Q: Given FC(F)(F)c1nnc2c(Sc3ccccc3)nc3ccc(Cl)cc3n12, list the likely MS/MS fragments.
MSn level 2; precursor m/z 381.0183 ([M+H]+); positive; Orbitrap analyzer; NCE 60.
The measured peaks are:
strong (>30%): 253.041 95.049 271.010 109.010 [C6H5S+] 207.973 155.967 177.009 68.994 [CF3+]
